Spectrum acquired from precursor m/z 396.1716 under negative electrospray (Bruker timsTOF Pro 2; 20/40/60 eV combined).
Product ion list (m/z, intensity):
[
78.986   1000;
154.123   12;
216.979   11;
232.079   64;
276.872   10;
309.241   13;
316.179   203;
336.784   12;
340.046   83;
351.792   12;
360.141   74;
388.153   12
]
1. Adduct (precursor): [M-H]-
2. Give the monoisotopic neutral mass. 397.1784
3. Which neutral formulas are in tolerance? C17H27N5O4S (+1.3 ppm), C11H28N9O3PS (+3.9 ppm), C14H26ClF2N7O2 (-4.0 ppm), C23H28NO3P (-4.5 ppm); 85 CHNOPSFCl formulas within 10 ppm
4. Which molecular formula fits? C17H27N5O4S
5. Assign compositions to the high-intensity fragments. 316.179 C16H22N5O2-; 78.986 CH3O2S-
6. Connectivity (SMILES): C1CCN(c2ccnn2C)C(=O)C1N(CC(=O)NC1CCCC1)S(C)(=O)=O
